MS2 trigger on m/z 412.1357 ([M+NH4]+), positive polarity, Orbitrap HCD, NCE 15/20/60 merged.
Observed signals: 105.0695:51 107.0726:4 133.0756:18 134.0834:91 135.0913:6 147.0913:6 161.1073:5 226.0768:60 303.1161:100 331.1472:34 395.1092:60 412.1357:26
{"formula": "C18H22N2O4S2", "smiles": "Cc1ccc(N2CCCS2(=O)=O)cc1NS(=O)(=O)CCc1ccccc1"}
